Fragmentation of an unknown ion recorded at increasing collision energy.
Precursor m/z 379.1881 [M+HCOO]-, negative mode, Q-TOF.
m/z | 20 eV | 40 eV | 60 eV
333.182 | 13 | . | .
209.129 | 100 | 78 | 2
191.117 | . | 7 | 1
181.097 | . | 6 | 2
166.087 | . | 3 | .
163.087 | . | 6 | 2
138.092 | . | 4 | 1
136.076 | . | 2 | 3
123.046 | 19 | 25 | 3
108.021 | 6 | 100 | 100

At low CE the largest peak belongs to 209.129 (C11H17N2O2-); by high CE, 108.021 (C6H4O2-) is largest.
1. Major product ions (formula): 333.182 C18H25N2O4-; 209.129 C11H17N2O2-; 123.046 C7H7O2-; 108.021 C6H4O2-
2. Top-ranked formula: C18H26N2O4
3. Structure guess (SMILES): CCNC(=O)C1(NC(=O)CCOc2ccc(OC)cc2)CCCC1
